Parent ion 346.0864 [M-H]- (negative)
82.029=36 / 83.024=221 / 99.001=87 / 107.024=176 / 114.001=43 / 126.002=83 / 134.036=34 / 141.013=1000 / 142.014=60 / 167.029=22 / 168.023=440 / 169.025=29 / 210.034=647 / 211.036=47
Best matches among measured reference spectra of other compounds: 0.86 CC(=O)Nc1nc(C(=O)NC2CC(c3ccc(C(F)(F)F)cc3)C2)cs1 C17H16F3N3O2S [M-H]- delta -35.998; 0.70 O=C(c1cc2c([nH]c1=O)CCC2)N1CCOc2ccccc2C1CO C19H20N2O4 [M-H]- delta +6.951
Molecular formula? C16H17N3O4S
Which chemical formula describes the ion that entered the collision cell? C16H16N3O4S-
Annotate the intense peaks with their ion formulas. 210.034 C8H8N3O2S-; 168.023 C6H6N3OS-; 141.013 C5H5N2OS-; 126.002 C5H4NOS-; 99.001 C3H3N2S-
What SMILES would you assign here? COc1ccc2c(c1)OCCN(C(=O)c1csc(NC(C)=O)n1)C2
Exam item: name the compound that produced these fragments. N-[4-(8-methoxy-2,3,4,5-tetrahydro-1,4-benzoxazepine-4-carbonyl)-1,3-thiazol-2-yl]acetamide
Instrument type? Bruker timsTOF Pro 2
Which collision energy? 40 eV
CCS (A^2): 183.8
